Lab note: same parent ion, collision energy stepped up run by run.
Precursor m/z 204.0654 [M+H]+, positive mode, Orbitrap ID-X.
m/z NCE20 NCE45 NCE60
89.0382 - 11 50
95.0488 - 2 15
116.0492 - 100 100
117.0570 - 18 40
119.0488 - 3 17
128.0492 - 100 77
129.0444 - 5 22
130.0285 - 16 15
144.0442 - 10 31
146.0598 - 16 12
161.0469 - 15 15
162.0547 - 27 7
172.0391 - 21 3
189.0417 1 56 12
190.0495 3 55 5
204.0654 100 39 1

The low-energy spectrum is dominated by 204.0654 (C11H10NO3+), the high-energy spectrum by 116.0492 (C8H6N+).
1. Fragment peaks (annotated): 190.0495 C10H8NO3+; 189.0417 C10H7NO3+; 172.0391 C10H6NO2+; 162.0547 C9H8NO2+; 161.0469 C9H7NO2+; 146.0598 C9H8NO+; 144.0442 C9H6NO+; 128.0492 C9H6N+
2. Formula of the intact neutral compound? C11H9NO3
3. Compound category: Organoheterocyclic compounds > Quinolines and derivatives
4. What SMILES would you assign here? COc1cc(C(=O)O)c2ccccc2n1
